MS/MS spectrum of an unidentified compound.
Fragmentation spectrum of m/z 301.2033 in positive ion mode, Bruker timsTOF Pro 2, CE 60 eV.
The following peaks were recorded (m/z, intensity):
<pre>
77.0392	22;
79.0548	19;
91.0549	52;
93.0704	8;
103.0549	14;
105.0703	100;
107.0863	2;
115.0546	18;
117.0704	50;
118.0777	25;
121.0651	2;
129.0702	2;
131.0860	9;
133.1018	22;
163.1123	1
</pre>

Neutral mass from [M+H]+: 301.2033 - 1.0073 = 300.1960 Da.
Within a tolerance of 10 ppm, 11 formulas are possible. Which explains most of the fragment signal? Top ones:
C14H25FN4O2 -0.4 ppm, 73%
C15H29N2O2P -2.1 ppm, 73%
C17H24N4O +3.4 ppm, 100%
C10H21FN10 +8.5 ppm, 94%
Formula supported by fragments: C17H24N4O, +3.4 ppm, RDBE 8.
Interpretation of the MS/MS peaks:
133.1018 C10H13+, loss of C7H12N4O
118.0777 C9H10+, loss of C8H15N4O
117.0704 C9H9+, loss of C8H16N4O
105.0703 C8H9+, loss of C9H16N4O
91.0549 C7H7+, loss of C10H18N4O; benzyl/tropylium
Identity: 5-[(2S)-1-{[2-methoxy-5-(propan-2-yl)phenyl]methyl}pyrrolidin-2-yl]-1H-1,2,4-triazole, C17H24N4O, structure COc1ccc(C(C)C)cc1CN1CCCC1c1ncn[nH]1.
